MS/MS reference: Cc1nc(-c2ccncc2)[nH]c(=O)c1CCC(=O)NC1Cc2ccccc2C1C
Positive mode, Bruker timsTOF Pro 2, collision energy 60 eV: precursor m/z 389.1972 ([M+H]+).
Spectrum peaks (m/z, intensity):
105.045	87 <C6H5N2+>
131.061	58
158.083	43
159.056	629
172.088	297 <C10H10N3+>
200.082	999 <C11H10N3O+>
214.098	177 <C12H12N3O+>
242.093	198 <C13H12N3O2+>
